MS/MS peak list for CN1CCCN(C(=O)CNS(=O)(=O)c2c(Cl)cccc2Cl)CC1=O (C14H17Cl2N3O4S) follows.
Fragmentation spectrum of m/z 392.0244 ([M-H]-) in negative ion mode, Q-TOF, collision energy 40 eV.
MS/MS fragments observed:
Product m/z Int.
-----------------------
127.088     14
144.961     100
160.955     25
182.093     17
182.096     8
392.026     8
Ion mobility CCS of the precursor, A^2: 182.5
